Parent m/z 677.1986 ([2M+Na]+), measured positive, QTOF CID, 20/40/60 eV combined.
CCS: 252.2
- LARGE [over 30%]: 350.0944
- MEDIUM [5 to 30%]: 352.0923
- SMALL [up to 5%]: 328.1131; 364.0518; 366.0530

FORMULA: C17H17N3O2S
